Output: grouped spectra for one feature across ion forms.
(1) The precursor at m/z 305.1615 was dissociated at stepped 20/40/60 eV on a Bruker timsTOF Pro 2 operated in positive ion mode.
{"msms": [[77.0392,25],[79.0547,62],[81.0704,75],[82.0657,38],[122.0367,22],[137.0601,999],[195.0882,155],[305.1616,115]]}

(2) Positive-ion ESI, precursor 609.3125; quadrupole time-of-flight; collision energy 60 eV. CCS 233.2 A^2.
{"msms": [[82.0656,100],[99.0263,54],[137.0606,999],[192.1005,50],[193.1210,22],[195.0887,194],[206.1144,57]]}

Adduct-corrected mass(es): 304.1542 from 305.1615 as [M+H]+; 304.1526 from 609.3125 as [2M+H]+.
Formula	C15H20N4O3
Fragments	from the [M+H]+ precursor, 195.0882 C8H11N4O2+, 137.0601 C8H9O2+, 82.0657 C5H8N+, 81.0704 C6H9+, 79.0547 C6H7+
Smiles	C(=O)(c1cc(C)c(CC)o1)N1CCC(O)(Cn2ccnn2)C1
Name	1-(5-ethyl-4-methylfuran-2-carbonyl)-3-[(1H-1,2,3-triazol-1-yl)methyl]pyrrolidin-3-ol
